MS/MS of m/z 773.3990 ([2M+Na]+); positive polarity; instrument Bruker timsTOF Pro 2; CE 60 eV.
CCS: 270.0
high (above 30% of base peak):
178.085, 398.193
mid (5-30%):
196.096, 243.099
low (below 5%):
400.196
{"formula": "C21H29NO5", "smiles": "COc1ccc2c(c1)CCCC2CC(=O)N(CCC(=O)O)C1CCOCC1"}
